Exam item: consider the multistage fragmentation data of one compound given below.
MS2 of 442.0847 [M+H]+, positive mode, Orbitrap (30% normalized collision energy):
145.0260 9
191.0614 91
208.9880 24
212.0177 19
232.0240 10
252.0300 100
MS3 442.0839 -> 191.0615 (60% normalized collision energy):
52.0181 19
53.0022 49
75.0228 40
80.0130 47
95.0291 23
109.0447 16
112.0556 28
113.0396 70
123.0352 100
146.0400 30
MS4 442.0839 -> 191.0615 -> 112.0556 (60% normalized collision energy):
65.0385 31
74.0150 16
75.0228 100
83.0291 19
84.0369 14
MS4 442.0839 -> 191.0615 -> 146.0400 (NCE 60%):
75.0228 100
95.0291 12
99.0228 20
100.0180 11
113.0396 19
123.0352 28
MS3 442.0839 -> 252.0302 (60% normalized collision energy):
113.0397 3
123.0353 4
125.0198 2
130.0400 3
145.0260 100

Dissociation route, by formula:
C19H16F4N3O3S+ -(C9H8F3NO2S)-> C10H8FN2O+ -(CH3NO)-> C9H5FN+
C19H16F4N3O3S+ -(C10H7FN2O)-> C9H9F3NO2S+
1. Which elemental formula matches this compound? C19H15F4N3O3S
2. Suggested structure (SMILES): O=S(=O)(NCCOc1ccc(-c2ccc(F)cc2)nn1)c1ccccc1C(F)(F)F
